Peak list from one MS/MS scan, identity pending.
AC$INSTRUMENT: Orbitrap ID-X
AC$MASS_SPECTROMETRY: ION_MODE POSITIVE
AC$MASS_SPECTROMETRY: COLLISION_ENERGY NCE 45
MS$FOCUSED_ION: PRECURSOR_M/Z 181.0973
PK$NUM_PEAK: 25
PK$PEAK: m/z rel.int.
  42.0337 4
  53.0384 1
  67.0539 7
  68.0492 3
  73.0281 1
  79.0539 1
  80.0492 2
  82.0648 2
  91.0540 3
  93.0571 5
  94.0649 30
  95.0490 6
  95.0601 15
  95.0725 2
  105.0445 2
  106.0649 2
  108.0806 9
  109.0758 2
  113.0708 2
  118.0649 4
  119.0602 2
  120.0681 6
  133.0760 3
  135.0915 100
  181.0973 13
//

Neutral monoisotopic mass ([M+H]+): 181.0973 - 1.0073 = 180.0900 Da
The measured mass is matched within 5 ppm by C9H12N2O2 alone (+0.8 ppm, RDBE 5).
My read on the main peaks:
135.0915 C8H11N2+, loss of formic acid (or H2O + CO) (CH2O2)
108.0806 C7H10N+, loss of C2H3NO2
95.0601 C5H7N2+, loss of C4H6O2
94.0649 C6H8N+, loss of C3H5NO2
67.0539 C5H7+, loss of C4H6N2O2
Substructures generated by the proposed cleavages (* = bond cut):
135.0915 *C1CCc2cnn(C)c2C1
The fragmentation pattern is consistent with Cn1ncc2c1CC(C(=O)O)CC2, formula C9H12N2O2.
